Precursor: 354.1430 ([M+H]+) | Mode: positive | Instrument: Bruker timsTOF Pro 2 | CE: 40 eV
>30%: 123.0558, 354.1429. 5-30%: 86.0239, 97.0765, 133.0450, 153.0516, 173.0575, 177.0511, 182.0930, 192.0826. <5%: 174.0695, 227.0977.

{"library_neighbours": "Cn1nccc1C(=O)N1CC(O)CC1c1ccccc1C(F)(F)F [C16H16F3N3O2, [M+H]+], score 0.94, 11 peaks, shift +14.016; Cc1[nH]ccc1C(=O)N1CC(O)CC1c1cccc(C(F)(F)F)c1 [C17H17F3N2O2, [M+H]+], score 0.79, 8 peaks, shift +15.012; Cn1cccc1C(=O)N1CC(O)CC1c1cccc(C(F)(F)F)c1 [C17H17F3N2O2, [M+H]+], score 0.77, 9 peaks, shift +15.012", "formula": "C17H18F3N3O2", "fragments": "182.0930 C8H12N3O2+; 177.0511 C11H7F2+; 173.0575 C9H8F3+; 153.0516 C9H7F2+; 133.0450 C9H6F+; 123.0558 C6H7N2O+; 97.0765 C5H9N2+; 86.0239 C3H4NO2+", "smiles": "Cc1cc(C(=O)N2CC(O)CC2c2ccccc2C(F)(F)F)n(C)n1", "name": "1-(1,3-dimethyl-1H-pyrazole-5-carbonyl)-5-[2-(trifluoromethyl)phenyl]pyrrolidin-3-ol"}
